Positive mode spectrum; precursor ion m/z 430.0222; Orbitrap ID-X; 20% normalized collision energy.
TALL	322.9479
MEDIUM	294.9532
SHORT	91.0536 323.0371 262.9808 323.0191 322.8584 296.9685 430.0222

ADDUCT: [M+H]+
NEUTRAL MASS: 429.0147
FORMULA: C19H16BrN3O2S
FRAGMENTS: 322.9479 C12H8BrN2O2S+; 294.9532 C11H8BrN2OS+
GROUPS: amide, thioether, benzene ring, aryl bromide
SMILES: c1cccc(CNC(=O)CSc2nccn(-c3ccc(Br)cc3)c2=O)c1
